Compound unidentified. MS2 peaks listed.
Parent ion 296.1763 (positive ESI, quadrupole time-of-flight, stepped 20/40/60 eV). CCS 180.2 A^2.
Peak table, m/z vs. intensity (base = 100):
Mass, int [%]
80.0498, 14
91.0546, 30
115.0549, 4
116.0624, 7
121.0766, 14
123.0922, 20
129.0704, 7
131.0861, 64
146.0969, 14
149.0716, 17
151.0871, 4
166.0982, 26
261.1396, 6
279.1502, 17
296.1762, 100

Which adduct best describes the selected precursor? [M+H]+
Report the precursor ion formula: C18H22N3O+
Exercise: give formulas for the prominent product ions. 279.1502 C18H19N2O+, 166.0982 C8H12N3O+, 131.0861 C10H11+, 123.0922 C7H11N2+, 91.0546 C7H7+
Give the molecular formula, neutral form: C18H21N3O
Chemical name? 3,5,6-trimethyl-N-(1,2,3,4-tetrahydronaphthalen-1-yl)pyrazine-2-carboxamide
Compound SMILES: Cc1nc(C)c(C(=O)NC2CCCc3ccccc32)nc1C
